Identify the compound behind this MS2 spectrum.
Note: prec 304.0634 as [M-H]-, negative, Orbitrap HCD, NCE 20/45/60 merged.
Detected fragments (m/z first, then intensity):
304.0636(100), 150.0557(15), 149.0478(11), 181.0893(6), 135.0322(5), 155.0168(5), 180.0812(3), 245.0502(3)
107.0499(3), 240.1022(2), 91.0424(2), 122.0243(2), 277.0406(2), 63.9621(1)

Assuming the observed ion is [M-H]-, M is 304.0634 + 1.0073 = 305.0707 Da.
Formula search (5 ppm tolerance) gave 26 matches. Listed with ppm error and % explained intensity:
C8H12FN7O3S +0.1 ppm, 93%
C9H16N5O3PS -1.5 ppm, 93%
C15H15NO4S -4.9 ppm, 95%
Scoring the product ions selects C15H15NO4S (mass error -4.9 ppm, RDBE 9).
How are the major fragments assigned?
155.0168 C7H7O2S-, loss of C8H7NO2
150.0557 C8H8NO2-, loss of C7H6O2S
149.0478 C8H7NO2-, loss of C7H7O2S
135.0322 C7H5NO2-, loss of C8H9O2S
Any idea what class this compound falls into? Benzene and substituted derivatives / Toluenes
Spectrum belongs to MSAB (C15H15NO4S); structure given as COC(=O)c1cccc(NS(=O)(=O)c2ccc(C)cc2)c1.
